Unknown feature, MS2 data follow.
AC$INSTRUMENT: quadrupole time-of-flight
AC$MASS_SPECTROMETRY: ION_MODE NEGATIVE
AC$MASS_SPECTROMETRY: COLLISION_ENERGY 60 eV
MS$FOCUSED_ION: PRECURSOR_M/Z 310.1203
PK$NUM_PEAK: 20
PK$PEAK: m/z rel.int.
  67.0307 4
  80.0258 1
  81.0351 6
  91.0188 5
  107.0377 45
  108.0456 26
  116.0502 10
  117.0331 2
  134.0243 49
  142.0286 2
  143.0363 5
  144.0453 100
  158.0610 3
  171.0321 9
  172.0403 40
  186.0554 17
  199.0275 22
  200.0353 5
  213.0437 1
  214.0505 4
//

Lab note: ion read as [M-H]-, so M = 310.1203 + 1.0073 = 311.1276 Da.
My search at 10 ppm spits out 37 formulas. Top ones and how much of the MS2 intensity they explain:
C10H17N9OS -0.3 ppm, 100%
C17H17N3O3 +1.9 ppm, 98%
C12H18ClN7O +4.6 ppm, 100%
C11H18N7O2P +5.2 ppm, 93%
C10H14FN9O2 +6.8 ppm, 93%
Parsimony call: C17H17N3O3 (+1.9 ppm, RDBE 11) beats C10H17N9OS, which covers the fragments equally but needs more heteroatom kinds.
Annotated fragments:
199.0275 C11H5NO3-, loss of C6H11N2
186.0554 C11H8NO2-, loss of C6H8N2O
172.0403 C10H6NO2-, loss of C7H10N2O
171.0321 C10H5NO2-, loss of C7H11N2O
144.0453 C9H6NO-, loss of C8H10N2O2
134.0243 C7H4NO2-, loss of C10H12N2O
116.0502 C8H6N-, loss of C9H10N2O3
108.0456 C6H6NO-, loss of C11H10N2O2
107.0377 C6H5NO-, loss of C11H11N2O2
For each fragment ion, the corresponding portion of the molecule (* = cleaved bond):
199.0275 *Oc1cccc(NC(=O)c2coc(*)c2)c1
186.0554 *c1cccc(NC(=O)c2coc(*)c2)c1
134.0243 *Oc1cccc(NC(*)=O)c1
108.0456 *Nc1cccc(O*)c1
Compound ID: N-{3-[2-(1H-imidazol-1-yl)ethoxy]phenyl}-5-methylfuran-3-carboxamide; molecular formula C17H17N3O3; SMILES Cc1cc(C(=O)Nc2cccc(OCCn3ccnc3)c2)co1
